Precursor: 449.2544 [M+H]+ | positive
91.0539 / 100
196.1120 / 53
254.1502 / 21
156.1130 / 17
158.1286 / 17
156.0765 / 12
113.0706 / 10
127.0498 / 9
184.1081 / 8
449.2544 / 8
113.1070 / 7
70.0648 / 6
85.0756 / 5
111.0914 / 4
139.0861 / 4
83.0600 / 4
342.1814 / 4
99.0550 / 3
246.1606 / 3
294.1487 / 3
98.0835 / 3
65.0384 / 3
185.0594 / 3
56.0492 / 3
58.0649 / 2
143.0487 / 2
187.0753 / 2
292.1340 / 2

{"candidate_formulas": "C26H32N4O3 (-0.7 ppm), C23H41FO3S2 (-2.2 ppm), C13H31F3N10O4 (-2.4 ppm), C20H37ClN4O5 (+4.2 ppm); 55 CHNOPSFCl formulas within 5 ppm", "formula": "C26H32N4O3", "diagnostic_ions": "91.0539 = benzyl/tropylium", "smiles": "NC(=O)CN1CCCN(C(=O)C2CCC(=O)N(Cc3ccccc3)C2c2ccccc2)CC1", "instrument": "Orbitrap ID-X", "collision_energy": "merged NCE 20/30/60"}
